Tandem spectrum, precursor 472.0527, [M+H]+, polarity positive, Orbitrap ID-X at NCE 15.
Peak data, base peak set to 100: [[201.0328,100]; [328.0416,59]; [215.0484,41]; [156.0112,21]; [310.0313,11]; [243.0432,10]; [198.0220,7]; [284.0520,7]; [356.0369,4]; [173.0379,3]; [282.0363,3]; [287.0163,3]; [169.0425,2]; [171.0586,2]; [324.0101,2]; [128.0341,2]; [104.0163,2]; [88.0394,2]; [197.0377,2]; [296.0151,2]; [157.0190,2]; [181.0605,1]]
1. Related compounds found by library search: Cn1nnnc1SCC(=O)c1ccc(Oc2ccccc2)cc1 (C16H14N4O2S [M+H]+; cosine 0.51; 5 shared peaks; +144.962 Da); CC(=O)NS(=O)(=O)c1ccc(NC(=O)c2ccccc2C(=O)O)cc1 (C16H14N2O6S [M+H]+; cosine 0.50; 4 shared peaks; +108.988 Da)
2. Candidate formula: C15H17N7O5S3
3. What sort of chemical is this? Organic acids and derivatives > Carboxylic acids and derivatives > Amino acids, peptides, and analogues
4. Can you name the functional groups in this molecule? carboxylic acid; amide; lactam; methoxy; nitrile; thioether
5. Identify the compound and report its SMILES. c1(SCC2=C(C(=O)O)N3C(=O)C(NC(=O)CSCC#N)(OC)C3SC2)nnnn1C
6. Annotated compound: cefmetazole
